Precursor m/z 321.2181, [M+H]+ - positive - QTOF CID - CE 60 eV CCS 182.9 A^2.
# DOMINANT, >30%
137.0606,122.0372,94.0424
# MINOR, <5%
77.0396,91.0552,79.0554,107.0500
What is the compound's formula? C18H28N2O3. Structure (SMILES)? CCOc1ccc(CNCC2CN(C3CC3)CCO2)cc1OC.
